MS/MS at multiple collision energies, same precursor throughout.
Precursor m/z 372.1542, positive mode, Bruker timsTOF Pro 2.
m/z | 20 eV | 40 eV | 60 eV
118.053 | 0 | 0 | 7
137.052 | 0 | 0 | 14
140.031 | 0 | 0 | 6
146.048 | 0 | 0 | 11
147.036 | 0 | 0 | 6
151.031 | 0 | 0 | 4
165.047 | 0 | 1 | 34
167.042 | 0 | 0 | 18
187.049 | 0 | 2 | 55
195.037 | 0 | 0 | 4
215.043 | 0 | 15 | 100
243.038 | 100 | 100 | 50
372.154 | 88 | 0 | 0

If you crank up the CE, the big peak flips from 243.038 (C10H6F3N2O2+) to 215.043 (C9H6F3N2O+).
Q: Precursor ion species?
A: [M+H]+
Q: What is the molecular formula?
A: C17H20F3N3O3
Q: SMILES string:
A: COCC1(C)CCN(C(=O)c2ccc3c(c2)[nH]c(=O)n3CC(F)(F)F)C1
